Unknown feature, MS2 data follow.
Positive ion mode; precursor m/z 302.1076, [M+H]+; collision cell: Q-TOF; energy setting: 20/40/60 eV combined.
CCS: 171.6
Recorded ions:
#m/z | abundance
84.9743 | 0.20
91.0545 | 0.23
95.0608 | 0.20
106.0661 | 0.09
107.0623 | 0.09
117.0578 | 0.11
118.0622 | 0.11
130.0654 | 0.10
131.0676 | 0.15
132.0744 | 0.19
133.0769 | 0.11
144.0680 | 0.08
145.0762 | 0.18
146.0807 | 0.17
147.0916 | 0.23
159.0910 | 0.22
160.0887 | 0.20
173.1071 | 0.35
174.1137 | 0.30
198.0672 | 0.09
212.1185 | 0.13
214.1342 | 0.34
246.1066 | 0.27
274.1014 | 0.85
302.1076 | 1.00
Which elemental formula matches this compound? C14H15N5OS. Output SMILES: Cn1nccc1C1=CC2CCC(C1)N2C(=O)c1csnn1.
